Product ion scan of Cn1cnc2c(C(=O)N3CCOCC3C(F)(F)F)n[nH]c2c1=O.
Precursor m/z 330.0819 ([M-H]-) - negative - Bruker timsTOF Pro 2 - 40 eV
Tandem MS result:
# STRONG [30-100%]
234.043 [C9H5FN5O2-] / 262.038 [C10H5FN5O3-]
# MEDIUM [5-30%]
179.013 / 244.047 [C10H6N5O3-] / 149.047 [C6H5N4O-] / 242.068 [C11H8N5O2-] / 166.006 / 151.019 / 186.039 / 178.005 / 216.052 [C9H6N5O2-]
# WEAK [0-5%]
174.036 / 134.022 [C5H3F3N-] / 219.020 / 158.036 / 194.037 / 206.001 / 138.011 / 176.034 / 220.004
CCS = 170.8
